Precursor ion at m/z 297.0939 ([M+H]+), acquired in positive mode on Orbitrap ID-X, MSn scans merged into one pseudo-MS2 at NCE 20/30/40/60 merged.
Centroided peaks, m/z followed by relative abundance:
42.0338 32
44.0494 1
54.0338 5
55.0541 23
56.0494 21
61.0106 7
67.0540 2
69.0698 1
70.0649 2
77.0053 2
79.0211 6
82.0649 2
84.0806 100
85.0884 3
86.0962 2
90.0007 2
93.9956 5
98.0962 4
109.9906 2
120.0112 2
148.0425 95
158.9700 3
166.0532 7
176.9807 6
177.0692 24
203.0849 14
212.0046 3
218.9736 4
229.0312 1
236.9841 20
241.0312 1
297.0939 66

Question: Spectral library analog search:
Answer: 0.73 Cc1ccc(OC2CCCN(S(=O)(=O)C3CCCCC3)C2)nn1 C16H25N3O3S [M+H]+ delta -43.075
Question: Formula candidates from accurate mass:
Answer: C10H20N2O4S2 (+0.6 ppm), C10H12N6O5 (-1.0 ppm), C18H16O2S (-1.6 ppm), C12H15F3O5 (-1.8 ppm), C11H19ClFN2O2P (+3.2 ppm); 22 CHNOPSFCl formulas within 5 ppm
Question: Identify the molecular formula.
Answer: C10H20N2O4S2
Question: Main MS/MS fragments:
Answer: 148.0425 C5H10NO2S+; 84.0806 C5H10N+; 42.0338 C2H4N+
Question: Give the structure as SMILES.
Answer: C1CCN(S(=O)(=O)N2CC(S(=O)(=O)CC)C2)CC1
